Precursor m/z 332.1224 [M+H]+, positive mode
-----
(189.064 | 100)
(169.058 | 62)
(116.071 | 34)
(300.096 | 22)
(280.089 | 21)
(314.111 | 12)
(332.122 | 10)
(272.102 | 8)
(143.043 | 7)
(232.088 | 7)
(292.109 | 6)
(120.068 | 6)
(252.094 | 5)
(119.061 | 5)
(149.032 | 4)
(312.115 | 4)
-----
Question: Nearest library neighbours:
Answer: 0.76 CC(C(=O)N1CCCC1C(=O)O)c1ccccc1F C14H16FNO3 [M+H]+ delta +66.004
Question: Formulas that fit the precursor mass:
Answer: C14H16F3N3O3 (+2.3 ppm), C12H13F4N7 (-5.2 ppm), C10H23FN3O4PS (+6.1 ppm), C9H19F2N5O4S (+7.7 ppm); 58 CHNOPSFCl formulas within 10 ppm
Question: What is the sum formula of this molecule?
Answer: C14H16F3N3O3
Question: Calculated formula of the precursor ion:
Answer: C14H17F3N3O3+
Question: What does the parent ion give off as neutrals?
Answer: H2O (water) to 314.111, CH4O (methanol) to 300.096
Question: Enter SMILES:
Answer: COC(=O)C1(NC(=O)C2CCc3[nH]nc(C(F)(F)F)c3C2)CC1
Question: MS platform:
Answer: Bruker timsTOF Pro 2
Question: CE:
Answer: 20/40/60 eV combined
Question: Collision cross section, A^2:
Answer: 165.5
